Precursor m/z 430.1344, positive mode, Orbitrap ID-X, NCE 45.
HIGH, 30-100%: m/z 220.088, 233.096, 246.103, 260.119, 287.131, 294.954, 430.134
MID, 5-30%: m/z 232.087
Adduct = [M+H]+
Formula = C20H20FN5O3S
Groups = methoxy; aniline nitrogen; sulfonamide; benzene ring; pyridine; piperazine; pyrimidine
Smiles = N1(S(=O)(=O)c2cccnc2)CCN(c2ncnc(-c3ccc(OC)cc3)c2F)CC1
